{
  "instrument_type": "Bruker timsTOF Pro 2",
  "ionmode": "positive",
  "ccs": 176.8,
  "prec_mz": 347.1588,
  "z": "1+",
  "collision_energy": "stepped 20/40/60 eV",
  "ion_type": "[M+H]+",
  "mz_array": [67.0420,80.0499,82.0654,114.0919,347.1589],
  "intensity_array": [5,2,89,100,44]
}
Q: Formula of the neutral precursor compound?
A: C16H21F3N2O3
Q: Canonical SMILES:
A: COC1CC(C(=O)NCCOc2cccc(C(F)(F)F)c2)N(C)C1
